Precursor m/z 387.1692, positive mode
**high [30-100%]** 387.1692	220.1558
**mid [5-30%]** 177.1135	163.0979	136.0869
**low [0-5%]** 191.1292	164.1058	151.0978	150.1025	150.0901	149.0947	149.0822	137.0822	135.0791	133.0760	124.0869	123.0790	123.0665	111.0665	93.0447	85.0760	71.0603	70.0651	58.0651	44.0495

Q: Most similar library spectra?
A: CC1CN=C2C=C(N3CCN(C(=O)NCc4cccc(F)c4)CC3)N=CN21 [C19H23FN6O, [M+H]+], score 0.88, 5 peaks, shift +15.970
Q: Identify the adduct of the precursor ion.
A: [M+H]+
Q: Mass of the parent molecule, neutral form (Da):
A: 386.1622
Q: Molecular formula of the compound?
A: C19H23ClN6O
Q: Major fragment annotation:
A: 220.1558 C11H18N5+, 177.1135 C9H13N4+, 163.0979 C8H11N4+
Q: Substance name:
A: N-(4-CHLORO-2-METHYLPHENYL)-4-{2-METHYL-2H,3H-IMIDAZO[1,2-C]PYRIMIDIN-7-YL}PIPERAZINE-1-CARBOXAMIDE
Q: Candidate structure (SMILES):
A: Cc1cc(Cl)ccc1NC(=O)N1CCN(C2=CC3=NC(C)CN3C=N2)CC1
Q: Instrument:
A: Orbitrap ID-X, MSn scans merged into one pseudo-MS2
Q: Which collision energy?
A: merged NCE 20/40/45/60
